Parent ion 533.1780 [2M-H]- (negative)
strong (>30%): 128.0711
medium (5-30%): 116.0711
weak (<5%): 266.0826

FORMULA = C13H17NO3S
FRAGMENTS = 128.0711 C6H10NO2-, 116.0711 C5H10NO2-
NAME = 1-[2-(5-methylthiophen-2-yl)acetyl]piperidine-3-carboxylic acid
SMILES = Cc1ccc(CC(=O)N2CCCC(C(=O)O)C2)s1
INSTRUMENT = Bruker timsTOF Pro 2
COLLISION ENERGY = 60 eV
CCS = 225.7
